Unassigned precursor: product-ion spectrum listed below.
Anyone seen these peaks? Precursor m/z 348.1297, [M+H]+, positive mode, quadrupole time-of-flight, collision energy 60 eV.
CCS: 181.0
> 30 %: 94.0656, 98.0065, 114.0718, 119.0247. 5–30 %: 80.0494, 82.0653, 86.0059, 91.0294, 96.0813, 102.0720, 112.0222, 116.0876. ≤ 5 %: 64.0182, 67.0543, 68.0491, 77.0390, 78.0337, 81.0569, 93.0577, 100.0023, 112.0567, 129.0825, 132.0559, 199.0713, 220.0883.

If [M+H]+ is correct, the neutral compound is 348.1297 - 1.0073 = 347.1224 Da.
Taking C16H18FN5OS from the 68 candidates at 10 ppm (+2.3 ppm error, RDBE 10).
Interpreting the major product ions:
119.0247 C6H3N2O+, loss of C10H16FN3S
114.0718 C6H9FN+, loss of C10H10N4OS
102.0720 C5H9FN+, loss of C11H10N4OS
94.0656 C6H8N+, loss of C10H11FN4OS
91.0294 C5H3N2+, loss of C11H16FN3OS
Annotation: CN(CC1CC(F)CN1Cc1nccs1)C(=O)c1c[nH]c(C#N)c1, C16H18FN5OS
